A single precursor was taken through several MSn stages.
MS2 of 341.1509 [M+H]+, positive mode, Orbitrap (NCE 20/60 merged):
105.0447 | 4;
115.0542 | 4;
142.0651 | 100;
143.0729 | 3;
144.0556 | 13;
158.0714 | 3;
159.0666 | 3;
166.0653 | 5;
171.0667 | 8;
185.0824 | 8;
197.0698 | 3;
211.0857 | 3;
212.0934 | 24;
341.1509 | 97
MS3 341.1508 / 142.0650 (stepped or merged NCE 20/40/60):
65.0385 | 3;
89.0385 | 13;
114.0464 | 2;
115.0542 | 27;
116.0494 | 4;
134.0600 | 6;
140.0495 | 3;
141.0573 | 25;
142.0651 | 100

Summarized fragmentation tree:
C20H17N6+, minus C10H9N5 gives C10H8N+
1. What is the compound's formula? C20H16N6
2. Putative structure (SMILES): Cn1cc(-c2ccc3ncc(Cc4ccc5ncccc5c4)n3n2)cn1
3. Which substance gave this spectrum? NVP-BVU972
